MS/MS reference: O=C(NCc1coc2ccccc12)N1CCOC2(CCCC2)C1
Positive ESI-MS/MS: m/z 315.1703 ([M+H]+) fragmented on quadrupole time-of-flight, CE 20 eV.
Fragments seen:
Product m/z: 81.070; 117.066; 131.050; 142.123; 168.102; 197.129; 235.108; 315.171
rel_int: 34; 20; 174; 1000; 367; 218; 44; 358
Collision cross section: 175.2
